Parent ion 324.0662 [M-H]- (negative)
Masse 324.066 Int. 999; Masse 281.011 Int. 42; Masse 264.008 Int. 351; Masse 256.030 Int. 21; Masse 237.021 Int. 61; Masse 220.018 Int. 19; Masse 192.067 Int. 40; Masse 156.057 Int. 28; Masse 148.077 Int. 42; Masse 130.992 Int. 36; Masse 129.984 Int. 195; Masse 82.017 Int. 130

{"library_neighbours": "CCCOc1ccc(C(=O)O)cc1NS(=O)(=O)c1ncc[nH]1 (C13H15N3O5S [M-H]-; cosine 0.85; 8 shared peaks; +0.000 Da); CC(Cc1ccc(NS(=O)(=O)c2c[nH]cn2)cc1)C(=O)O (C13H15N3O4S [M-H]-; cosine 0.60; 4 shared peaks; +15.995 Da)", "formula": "C13H15N3O5S", "precursor_ion": "C13H14N3O5S-", "name": "3-(1H-imidazole-4-sulfonamido)-4-propoxybenzoic acid", "smiles": "C(C)COc1ccc(C(=O)O)cc1NS(=O)(=O)c1c[nH]cn1", "instrument": "Bruker timsTOF Pro 2", "collision_energy": "stepped 20/40/60 eV", "ccs": "165.2"}
